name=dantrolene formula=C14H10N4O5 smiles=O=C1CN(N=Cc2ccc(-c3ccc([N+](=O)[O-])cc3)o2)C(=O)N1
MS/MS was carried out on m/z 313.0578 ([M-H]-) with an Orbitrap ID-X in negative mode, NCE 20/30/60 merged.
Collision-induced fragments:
41.9981;100.0 = CNO- / 45.9930;7.5 = NO2- / 99.0195;5.0 = C3H3N2O2-
146.0240;10.0 / 200.0345;35.5 = C11H6NO3- / 214.0501;11.1
228.0406;29.9 = C11H6N3O3- / 270.0513;19.6 = C13H8N3O4- / 313.0569;58.9 = C14H9N4O5-
